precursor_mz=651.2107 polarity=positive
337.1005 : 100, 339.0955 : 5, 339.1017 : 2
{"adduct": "[2M+Na]+", "formula": "C14H19FN2O3S", "instrument": "Bruker timsTOF Pro 2", "collision_energy": "20 eV", "ccs": "237.5"}
